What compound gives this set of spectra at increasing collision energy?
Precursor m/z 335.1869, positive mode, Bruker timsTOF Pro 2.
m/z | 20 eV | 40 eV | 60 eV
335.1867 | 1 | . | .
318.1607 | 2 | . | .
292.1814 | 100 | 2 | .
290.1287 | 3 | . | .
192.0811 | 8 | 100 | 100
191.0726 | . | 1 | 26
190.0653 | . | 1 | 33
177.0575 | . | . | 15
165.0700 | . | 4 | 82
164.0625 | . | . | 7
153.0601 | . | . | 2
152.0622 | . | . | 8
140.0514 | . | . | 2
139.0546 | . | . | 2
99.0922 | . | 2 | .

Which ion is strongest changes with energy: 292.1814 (C19H22N3+) at the low end, 192.0811 (C14H10N+) at the high end.
Q: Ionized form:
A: [M+H]+
Q: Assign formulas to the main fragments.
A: 292.1814 C19H22N3+; 192.0811 C14H10N+; 191.0726 C14H9N+; 190.0653 C14H8N+; 177.0575 C13H7N+; 165.0700 C13H9+
Q: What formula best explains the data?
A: C20H22N4O
Q: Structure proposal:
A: N#Cc1ccccc1-c1ccc(CN2CCCN(C(N)=O)CC2)cc1
